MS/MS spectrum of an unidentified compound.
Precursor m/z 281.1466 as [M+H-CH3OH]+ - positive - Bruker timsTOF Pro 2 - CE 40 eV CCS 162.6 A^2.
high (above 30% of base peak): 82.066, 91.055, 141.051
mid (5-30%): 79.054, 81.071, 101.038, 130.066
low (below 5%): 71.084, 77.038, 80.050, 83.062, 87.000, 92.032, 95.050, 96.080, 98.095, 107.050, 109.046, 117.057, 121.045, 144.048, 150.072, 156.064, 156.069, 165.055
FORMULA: C16H22F2N2O2
SMILES: COC1(C)CCN(C(=O)NC(c2ccccc2)C(F)F)CC1
